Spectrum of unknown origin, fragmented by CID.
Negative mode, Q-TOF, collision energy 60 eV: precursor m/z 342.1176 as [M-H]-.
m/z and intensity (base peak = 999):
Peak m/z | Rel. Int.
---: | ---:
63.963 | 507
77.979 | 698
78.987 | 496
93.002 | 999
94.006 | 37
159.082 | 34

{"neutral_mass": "343.1242", "precursor_ion": "C19H20NO3S-", "formula": "C19H21NO3S", "rdbe": "10", "smiles": "CS(=O)(=O)CC(NC(=O)c1ccc2c(c1)CCC2)c1ccccc1", "name": "N-(2-methanesulfonyl-1-phenylethyl)-2,3-dihydro-1H-indene-5-carboxamide"}
